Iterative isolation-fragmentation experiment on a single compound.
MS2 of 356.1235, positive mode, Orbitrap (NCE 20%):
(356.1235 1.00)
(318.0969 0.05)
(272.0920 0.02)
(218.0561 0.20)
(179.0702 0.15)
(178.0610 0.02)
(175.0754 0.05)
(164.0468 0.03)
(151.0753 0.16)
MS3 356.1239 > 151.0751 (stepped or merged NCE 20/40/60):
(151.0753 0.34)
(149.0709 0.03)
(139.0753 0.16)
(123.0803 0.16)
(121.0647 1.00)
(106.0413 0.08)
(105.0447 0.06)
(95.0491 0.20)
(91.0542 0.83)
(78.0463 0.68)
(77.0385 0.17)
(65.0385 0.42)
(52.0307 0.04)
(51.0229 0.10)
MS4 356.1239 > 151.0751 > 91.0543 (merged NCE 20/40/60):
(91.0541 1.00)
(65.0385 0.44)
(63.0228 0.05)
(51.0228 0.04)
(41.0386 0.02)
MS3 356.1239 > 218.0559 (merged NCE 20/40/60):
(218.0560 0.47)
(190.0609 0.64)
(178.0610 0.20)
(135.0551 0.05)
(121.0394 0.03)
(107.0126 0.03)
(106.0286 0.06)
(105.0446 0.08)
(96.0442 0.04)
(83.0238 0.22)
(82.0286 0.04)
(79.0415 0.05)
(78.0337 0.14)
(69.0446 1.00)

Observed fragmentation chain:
C18H18N3O5+ -(C9H7N3O3)-> C9H11O2+ -(C2H4O2)-> C7H7+
C18H18N3O5+ -(C8H10O2)-> C10H8N3O3+
ADDUCT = [M+H]+
FORMULA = C18H17N3O5
SMILES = COc1ccc(OC)c(C(=O)Cn2cccc(-c3nc(C)no3)c2=O)c1
